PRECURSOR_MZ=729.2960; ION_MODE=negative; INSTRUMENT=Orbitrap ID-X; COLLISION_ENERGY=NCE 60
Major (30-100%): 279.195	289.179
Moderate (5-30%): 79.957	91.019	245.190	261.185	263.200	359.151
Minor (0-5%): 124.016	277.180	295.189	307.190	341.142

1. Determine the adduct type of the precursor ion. [M-H]-
2. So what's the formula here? C35H54O12S2
3. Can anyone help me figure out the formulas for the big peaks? 289.179 C18H25O3-; 279.195 C17H27O3-; 261.185 C17H25O2-
4. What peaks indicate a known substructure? 79.957 = SO3 radical anion
5. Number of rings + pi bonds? 9
6. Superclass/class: Benzenoids > Benzene and substituted derivatives > Benzoic acids and derivatives
7. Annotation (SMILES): CCCCCCCCCCCc1c(O)cc(O)cc1C(=O)OC(CCC)CCCCCCCc1cc(OS(=O)(=O)O)cc(OS(=O)(=O)O)c1
